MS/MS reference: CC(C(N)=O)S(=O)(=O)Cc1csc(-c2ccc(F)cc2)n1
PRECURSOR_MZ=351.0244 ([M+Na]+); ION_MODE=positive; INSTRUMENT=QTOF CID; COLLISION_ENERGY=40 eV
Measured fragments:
70.9951; I=21
95.0350; I=34
117.0595; I=3
122.0404; I=15
192.0278; I=100
194.0238; I=4
